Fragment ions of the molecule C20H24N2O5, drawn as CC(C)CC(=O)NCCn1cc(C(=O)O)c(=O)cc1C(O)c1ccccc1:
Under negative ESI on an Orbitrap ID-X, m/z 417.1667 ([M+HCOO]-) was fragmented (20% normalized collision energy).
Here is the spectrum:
over 30%:
221.0923 [C11H13N2O3-]
5 to 30%:
265.1182 [C13H17N2O4-]
up to 5%:
164.0352 [C8H6NO3-], 235.1080 [C12H15N2O3-]
